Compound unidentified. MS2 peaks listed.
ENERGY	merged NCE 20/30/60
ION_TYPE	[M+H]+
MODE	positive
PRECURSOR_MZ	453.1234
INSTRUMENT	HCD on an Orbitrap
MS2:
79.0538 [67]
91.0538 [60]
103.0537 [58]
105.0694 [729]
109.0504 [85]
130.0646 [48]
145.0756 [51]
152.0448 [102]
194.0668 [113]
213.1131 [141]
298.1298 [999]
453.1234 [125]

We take [M+H]+, so the intact neutral weighs 453.1234 - 1.0073 = 452.1161 Da.
Taking C22H18ClFN6O2 from the 165 candidates at 5 ppm (-0.6 ppm error, RDBE 16).
Product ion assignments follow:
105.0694 C8H9+, loss of C14H10ClFN6O2
103.0537 C8H7+, loss of C14H12ClFN6O2
91.0538 C7H7+, loss of C15H12ClFN6O2; benzyl/tropylium
79.0538 C6H7+, loss of C16H12ClFN6O2
Substructure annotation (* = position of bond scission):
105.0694 *CCc1ccccc1
103.0537 *CCc1ccccc1
91.0538 *Cc1ccccc1
79.0538 *c1ccccc1
Correct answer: Cn1c(=O)c2c(n(C)c1=O)n1c(-c3c(F)cccc3Cl)nnc1n2CCc1ccccc1 with formula C22H18ClFN6O2
